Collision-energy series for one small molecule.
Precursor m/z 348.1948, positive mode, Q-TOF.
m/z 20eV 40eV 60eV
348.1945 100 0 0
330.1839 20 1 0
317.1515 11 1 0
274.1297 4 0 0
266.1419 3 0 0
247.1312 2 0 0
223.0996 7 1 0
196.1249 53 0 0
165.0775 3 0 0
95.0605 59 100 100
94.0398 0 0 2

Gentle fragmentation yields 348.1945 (C16H23FN7O+) as the main ion, while stronger fragmentation makes 95.0605 (C5H7N2+) the main ion.
Question: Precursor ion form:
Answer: [M+H]+
Question: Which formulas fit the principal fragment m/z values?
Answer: 330.1839 C16H21FN7+, 317.1515 C15H18FN6O+, 196.1249 C10H15FN3+, 95.0605 C5H7N2+
Question: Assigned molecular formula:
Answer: C16H22FN7O
Question: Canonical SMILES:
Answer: O=C(c1nccnc1N)N(C)CC1CC(F)CN1Cc1ccnn1C
